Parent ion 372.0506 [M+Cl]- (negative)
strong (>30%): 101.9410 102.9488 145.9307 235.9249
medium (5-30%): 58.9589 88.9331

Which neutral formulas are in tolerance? C15H19Cl2F2NO (+0.1 ppm), C16H19NO3S2 (+1.7 ppm), C13H15ClF3N3O2 (+2.1 ppm), C11H14F3N5O2S (-2.5 ppm), C17H12FN5S (+4.3 ppm); 41 CHNOPSFCl formulas within 5 ppm
Based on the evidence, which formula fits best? C16H19NO3S2
Structure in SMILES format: CC(=O)c1ccc(CCNS(=O)(=O)Cc2cccc(C)c2)s1
Compound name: N-(2-(5-acetylthiophen-2-yl)ethyl)-1-(m-tolyl)methanesulfonamide
Instrument: Orbitrap ID-X, MSn scans merged into one pseudo-MS2
Collision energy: NCE 15/20/40/60 merged
